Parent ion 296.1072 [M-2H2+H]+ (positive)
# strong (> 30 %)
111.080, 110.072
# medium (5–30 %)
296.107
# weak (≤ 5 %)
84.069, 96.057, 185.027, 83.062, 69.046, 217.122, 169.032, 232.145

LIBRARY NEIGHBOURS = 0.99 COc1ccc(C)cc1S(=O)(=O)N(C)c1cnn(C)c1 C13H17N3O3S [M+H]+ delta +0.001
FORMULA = C18H18FNO2
PRECURSOR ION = C18H15FNO2+
RDBE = 10
GROUPS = amide; benzene ring; aryl fluoride
SMILES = O=C(NC1CC2OCCCC12)c1ccc(F)c2ccccc12
INSTRUMENT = Bruker timsTOF Pro 2
COLLISION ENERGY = 20 eV
CCS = 167.7
